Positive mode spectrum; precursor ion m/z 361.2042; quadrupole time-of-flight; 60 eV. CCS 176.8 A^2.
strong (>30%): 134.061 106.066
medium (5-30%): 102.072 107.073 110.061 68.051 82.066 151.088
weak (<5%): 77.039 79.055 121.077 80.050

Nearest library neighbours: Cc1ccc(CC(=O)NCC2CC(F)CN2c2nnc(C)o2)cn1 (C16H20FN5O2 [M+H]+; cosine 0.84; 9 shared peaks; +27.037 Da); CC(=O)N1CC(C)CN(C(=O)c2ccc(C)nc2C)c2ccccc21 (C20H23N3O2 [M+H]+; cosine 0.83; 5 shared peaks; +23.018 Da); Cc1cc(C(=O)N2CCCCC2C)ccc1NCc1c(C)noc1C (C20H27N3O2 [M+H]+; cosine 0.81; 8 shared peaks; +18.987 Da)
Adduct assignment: [M+H]+
Formula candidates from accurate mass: C19H25FN4O2 (+2.1 ppm), C20H34Cl2O (-4.9 ppm), C17H33N2O2PS (-8.6 ppm), C9H29FN10S2 (-9.1 ppm); 51 CHNOPSFCl formulas within 10 ppm
Anyone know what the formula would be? C19H25FN4O2
Composition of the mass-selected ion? C19H26FN4O2+
Structure, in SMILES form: Cc1ccc(CC(=O)NCC2CC(F)CN2Cc2c(C)noc2C)cn1
